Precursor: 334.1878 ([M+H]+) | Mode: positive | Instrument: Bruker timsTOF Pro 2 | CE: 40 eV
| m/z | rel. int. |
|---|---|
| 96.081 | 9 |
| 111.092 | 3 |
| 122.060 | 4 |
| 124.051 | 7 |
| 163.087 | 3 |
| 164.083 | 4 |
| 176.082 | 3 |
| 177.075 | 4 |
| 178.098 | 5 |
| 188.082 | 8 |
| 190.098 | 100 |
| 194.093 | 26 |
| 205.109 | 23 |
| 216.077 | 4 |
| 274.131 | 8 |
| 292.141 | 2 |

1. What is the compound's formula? C16H23N5O3
2. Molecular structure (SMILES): Cc1noc(CC2(O)CCCN(c3cc(OC(C)C)ncn3)C2)n1
